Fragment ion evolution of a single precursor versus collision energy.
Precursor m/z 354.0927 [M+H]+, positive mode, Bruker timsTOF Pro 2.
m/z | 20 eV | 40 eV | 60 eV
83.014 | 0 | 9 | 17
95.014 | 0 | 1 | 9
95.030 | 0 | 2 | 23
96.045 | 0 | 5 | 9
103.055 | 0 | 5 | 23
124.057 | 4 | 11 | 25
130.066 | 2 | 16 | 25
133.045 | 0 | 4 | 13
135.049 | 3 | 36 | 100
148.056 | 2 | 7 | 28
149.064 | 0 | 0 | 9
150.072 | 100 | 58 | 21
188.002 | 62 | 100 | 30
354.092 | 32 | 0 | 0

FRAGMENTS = 188.002 C6H6NO4S+, 150.072 C9H9FN+, 148.056 C9H7FN+, 133.045 C9H6F+, 124.057 C7H7FN+, 95.030 C6H4F+
FORMULA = C15H16FN3O4S
SMILES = CNS(=O)(=O)c1cc(C(=O)N2CC(Nc3ccc(F)cc3)C2)co1
